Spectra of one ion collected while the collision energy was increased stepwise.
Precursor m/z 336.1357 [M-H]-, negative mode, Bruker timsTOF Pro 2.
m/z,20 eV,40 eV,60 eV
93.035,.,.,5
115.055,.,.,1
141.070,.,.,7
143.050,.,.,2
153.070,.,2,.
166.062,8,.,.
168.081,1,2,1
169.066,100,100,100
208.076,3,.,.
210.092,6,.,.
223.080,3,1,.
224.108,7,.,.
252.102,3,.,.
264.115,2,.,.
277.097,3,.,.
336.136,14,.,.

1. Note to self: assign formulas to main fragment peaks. 169.066 C12H9O-
2. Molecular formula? C19H19N3O3
3. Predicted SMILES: Cc1noc(CNC(=O)C(C)Oc2ccc(-c3ccccc3)cc2)n1
